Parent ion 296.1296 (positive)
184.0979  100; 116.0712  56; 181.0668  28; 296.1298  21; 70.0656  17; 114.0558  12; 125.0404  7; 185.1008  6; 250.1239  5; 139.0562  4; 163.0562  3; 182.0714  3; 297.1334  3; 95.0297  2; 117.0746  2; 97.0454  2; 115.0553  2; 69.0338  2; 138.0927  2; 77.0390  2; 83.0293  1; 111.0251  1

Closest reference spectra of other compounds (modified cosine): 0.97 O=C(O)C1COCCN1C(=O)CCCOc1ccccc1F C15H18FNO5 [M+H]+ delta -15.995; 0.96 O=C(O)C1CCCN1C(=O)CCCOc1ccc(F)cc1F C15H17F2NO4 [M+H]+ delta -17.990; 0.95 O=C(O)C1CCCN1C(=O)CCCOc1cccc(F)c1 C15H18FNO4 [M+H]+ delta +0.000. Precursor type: [M+H]+. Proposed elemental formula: C15H18FNO4. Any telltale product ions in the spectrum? 70.0656 = pyrrolinium (proline/pyrrolidine immonium). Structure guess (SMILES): O=C(O)C1CCCN1C(=O)CCCOc1ccccc1F. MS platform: Bruker timsTOF Pro 2. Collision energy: 20/40/60 eV combined. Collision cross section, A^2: 165.8.
